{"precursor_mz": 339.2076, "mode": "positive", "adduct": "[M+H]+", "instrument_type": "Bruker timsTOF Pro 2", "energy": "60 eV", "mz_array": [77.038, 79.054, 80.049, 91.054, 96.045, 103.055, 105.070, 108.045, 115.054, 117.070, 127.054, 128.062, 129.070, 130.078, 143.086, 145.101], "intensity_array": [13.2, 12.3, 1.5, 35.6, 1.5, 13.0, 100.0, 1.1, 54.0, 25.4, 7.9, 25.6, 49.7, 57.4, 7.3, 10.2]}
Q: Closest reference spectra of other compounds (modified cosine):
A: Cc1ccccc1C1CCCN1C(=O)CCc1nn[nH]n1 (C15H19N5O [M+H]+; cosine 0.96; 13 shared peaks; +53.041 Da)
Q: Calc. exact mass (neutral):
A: 338.1994
Q: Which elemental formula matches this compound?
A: C21H26N2O2
Q: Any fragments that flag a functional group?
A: 91.054 = benzyl/tropylium; 77.038 = phenyl
Q: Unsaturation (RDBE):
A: 10
Q: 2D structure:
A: c1(CNC2CC(c3ccccc3C)C2)ccnc(OC2CCOC2)c1
